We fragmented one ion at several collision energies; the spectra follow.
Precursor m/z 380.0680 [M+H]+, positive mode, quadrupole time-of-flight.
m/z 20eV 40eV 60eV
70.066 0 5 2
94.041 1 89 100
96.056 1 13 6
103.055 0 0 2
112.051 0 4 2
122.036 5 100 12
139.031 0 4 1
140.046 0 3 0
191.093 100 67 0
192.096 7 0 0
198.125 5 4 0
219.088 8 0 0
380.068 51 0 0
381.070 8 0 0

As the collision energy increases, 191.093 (C9H11N4O+) gives way to 94.041 (C4H4N3+) as the dominant ion.
FORMULA: C16H15Cl2N5O2
SMILES: C1(C(=O)Nc2cc(Cl)cc(Cl)c2)CCCN1C(=O)c1nccnc1N
NAME: 1-(3-aminopyrazine-2-carbonyl)-N-(3,5-dichlorophenyl)pyrrolidine-2-carboxamide
